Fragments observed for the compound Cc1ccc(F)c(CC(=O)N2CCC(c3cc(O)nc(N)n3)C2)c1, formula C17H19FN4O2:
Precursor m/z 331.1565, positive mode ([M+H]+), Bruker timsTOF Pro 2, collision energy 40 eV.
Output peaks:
m/z 181.1093: 300; 179.0935: 21; 164.0828: 37; 152.0826: 1000; 150.0673: 120; 123.0612: 521 [C8H8F+]; 122.0608: 21; 110.0609: 97; 108.0452: 84; 103.0552: 22.
Collision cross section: 171.3
